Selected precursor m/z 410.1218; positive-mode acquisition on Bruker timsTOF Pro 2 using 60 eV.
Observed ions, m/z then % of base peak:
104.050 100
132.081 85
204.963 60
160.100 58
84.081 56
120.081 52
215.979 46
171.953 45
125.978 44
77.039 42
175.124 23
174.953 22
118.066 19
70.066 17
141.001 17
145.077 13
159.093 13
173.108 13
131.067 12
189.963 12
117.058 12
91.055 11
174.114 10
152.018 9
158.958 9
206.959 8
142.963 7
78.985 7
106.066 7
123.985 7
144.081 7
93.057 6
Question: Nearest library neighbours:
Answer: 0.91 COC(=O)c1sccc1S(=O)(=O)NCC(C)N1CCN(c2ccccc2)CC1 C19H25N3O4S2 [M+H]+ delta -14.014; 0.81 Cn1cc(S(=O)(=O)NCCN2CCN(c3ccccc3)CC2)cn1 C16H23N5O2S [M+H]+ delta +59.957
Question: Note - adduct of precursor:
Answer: [M+H]+
Question: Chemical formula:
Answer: C18H23N3O4S2
Question: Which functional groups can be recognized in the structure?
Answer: ester, methoxy, tertiary amine, aniline nitrogen, sulfonamide, benzene ring, piperazine
Question: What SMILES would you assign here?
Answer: COC(=O)c1sccc1S(=O)(=O)NCCN1CCN(c2ccccc2)CC1
